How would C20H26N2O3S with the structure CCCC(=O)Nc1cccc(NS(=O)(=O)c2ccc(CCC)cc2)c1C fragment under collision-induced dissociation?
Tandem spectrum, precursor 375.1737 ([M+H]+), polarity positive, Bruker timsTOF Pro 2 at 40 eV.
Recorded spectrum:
ions <- data.frame(mz = c(92.051, 95.073, 106.062, 121.077, 122.090, 160.077, 185.068, 191.120),
  intensity = c(0.02, 0.02, 0.03, 1.00, 0.05, 0.06, 0.02, 0.05))
CCS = 201.8
